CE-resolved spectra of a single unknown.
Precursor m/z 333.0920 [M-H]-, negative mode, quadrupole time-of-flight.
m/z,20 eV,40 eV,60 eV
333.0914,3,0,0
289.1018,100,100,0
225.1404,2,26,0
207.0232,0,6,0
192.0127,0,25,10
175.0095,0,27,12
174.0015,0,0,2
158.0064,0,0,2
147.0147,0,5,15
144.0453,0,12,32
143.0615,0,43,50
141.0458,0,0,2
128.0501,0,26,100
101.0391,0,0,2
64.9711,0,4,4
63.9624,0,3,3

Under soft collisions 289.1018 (C15H17N2O2S-) leads; under hard collisions 128.0501 (C9H6N-) leads.
1. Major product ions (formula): 289.1018 C15H17N2O2S-, 192.0127 C9H6NO2S-, 175.0095 C9H5NOS-, 147.0147 C8H5NS-, 128.0501 C9H6N-
2. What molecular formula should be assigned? C16H18N2O4S
3. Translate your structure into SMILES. O=C(O)CC1CCCCN1S(=O)(=O)c1cccc2cnccc12
